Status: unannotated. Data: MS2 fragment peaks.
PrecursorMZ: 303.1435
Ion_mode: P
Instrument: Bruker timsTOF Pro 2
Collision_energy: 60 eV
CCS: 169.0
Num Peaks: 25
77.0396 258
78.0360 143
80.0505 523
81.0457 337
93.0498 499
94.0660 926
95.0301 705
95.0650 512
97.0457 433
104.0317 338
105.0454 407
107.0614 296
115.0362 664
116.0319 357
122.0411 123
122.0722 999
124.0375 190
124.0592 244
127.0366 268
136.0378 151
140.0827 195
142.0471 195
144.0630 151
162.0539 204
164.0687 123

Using [M+H]+, the arithmetic 303.1435 - 1.0073 gives 302.1362 Da for M.
Against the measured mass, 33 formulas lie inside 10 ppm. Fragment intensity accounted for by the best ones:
C13H17F3N4O +2.6 ppm, 89%
C11H14N10O +3.4 ppm, 68%
C13H20F2N4S -4.8 ppm, 90%
C16H16F2N4 +6.4 ppm, 76%
C12H19FN4O4 -9.3 ppm, 68%
Candidates C13H17F3N4O and C13H20F2N4S share identical fragment coverage; final call C13H17F3N4O (+2.6 ppm, RDBE 6).
Here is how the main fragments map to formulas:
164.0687 C7H9F3N+, loss of C6H9N3O
162.0539 C7H7F3N+, loss of C6H11N3O
140.0827 C6H10N3O+, loss of C7H8F3N
136.0378 C5H5F3N+, loss of C8H13N3O
124.0375 C4H5F3N+, loss of C9H13N3O
104.0317 C4H4F2N+, loss of C9H14FN3O
Parts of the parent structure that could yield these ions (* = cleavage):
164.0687 *CC12CNCC1(C(F)(F)F)C2
162.0539 *CC12CNCC1(C(F)(F)F)C2
140.0827 *Nc1cc(C)nc(CO)n1
Match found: C13H17F3N4O / C1NCC2(CNc3cc(C)nc(CO)n3)CC12C(F)(F)F
